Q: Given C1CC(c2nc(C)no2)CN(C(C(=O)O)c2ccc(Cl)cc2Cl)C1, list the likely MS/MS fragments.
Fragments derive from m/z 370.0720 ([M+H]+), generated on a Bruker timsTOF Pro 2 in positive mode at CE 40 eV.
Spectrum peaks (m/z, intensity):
Major:
146.9764; 174.9713
Moderate:
84.0813; 111.0003; 139.0870; 167.9979; 168.1136; 202.9663
Minor:
112.0760; 139.0059; 324.0668
